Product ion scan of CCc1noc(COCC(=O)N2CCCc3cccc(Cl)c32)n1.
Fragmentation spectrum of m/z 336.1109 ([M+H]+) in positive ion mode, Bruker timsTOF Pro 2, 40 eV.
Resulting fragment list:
81.0579 6 C5H7N+
83.0610 32 C4H7N2+
111.0557 49 C5H7N2O+
117.0576 5 C8H7N+
130.0655 5 C9H8N+
140.0266 3 C7H7ClN+
141.0663 13 C6H9N2O2+
144.0811 8 C10H10N+
145.0886 12 C10H11N+
152.0266 17 C8H7ClN+
167.0493 2
168.0576 7 C9H11ClN+
173.0837 20
180.0211 2 C9H7ClNO+
180.0578 100 C10H11ClN+
CCS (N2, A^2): 176.2
